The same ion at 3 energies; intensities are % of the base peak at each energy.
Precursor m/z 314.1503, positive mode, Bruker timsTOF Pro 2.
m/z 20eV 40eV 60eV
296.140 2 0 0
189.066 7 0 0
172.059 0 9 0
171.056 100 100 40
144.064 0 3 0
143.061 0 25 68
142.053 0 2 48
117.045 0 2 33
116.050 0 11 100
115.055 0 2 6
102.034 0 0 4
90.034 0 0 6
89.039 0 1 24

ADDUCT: [M+H]+
FORMULA: C17H19N3O3
SMILES: c1cc(C(=O)N(CC(C)C(=O)O)C2CC2)ccc1-n1cccn1
NAME: 3-{N-cyclopropyl-1-[4-(1H-pyrazol-1-yl)phenyl]formamido}-2-methylpropanoic acid
